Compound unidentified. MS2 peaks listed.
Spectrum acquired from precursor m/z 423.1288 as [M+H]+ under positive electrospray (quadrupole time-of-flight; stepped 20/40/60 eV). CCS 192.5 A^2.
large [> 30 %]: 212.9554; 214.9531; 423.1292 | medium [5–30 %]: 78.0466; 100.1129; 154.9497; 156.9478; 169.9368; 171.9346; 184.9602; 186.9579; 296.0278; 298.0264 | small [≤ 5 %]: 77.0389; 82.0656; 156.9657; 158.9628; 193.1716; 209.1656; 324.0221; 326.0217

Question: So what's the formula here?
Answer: C20H27BrN2O3
Question: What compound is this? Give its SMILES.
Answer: COc1ccc(Br)c(C(=O)N2CCC(C(=O)N3CCCCCC3)CC2)c1
